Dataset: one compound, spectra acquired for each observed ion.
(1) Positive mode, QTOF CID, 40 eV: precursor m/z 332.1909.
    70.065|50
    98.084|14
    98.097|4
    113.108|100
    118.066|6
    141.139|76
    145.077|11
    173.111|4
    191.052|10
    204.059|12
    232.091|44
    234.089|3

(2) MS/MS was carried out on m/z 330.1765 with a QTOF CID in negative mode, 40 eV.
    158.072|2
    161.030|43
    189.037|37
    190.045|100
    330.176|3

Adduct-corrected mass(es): 331.1836 from 332.1909 as [M+H]+, 331.1838 from 330.1765 as [M-H]-.
Determine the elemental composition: C17H25N5S
Annotate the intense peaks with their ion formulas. from the [M+H]+ precursor, 232.091 C12H14N3S+; 141.139 C8H17N2+; 113.108 C6H13N2+; 98.084 C5H10N2+; 70.065 C4H8N+
Proposed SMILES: Cc1ccc(-c2nnc(SCCCN3CCN(C)CC3)[nH]2)cc1
